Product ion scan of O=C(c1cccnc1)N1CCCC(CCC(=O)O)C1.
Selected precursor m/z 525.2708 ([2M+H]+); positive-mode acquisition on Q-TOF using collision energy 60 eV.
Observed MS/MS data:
78.0323 3 C5H4N+
106.0295 100 C6H4NO+
108.0456 29 C6H6NO+
156.1035 9 C8H14NO2+
201.1017 3 C12H13N2O+
